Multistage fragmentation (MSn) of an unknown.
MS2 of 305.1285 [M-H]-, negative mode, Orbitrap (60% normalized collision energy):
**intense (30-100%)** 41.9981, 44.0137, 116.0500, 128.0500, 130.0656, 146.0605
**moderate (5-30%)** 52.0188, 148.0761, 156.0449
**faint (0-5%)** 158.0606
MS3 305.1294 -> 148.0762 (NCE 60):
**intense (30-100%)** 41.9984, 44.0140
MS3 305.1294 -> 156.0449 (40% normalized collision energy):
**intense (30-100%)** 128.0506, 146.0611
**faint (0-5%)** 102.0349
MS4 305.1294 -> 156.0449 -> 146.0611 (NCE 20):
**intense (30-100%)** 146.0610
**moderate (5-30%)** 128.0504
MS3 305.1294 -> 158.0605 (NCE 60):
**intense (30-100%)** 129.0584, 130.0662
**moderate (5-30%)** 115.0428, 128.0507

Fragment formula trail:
C19H17N2O2- -(C10H7NO)-> C9H10NO-
C19H17N2O2- -(C9H11NO)-> C10H6NO-
C19H17N2O2- -(C9H9NO)-> C10H8NO-
1. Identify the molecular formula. C19H18N2O2
2. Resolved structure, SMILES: O=C(Cc1c[nH]c2ccccc12)NC1c2ccccc2CC1O
